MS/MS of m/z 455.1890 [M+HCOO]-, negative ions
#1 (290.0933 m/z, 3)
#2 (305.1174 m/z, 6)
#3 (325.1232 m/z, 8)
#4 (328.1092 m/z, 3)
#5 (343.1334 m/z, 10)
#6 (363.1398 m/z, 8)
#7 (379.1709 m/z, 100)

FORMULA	C22H28F2O5
CLASS	Lipids and lipid-like molecules > Steroids and steroid derivatives > Hydroxysteroids
SMILES	C1=CC2(C)C(=CC1=O)C(F)CC1C3CC(C)C(O)(C(=O)CO)C3(C)CC(O)C12F
INSTRUMENT	Orbitrap ID-X
COLLISION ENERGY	NCE 30%
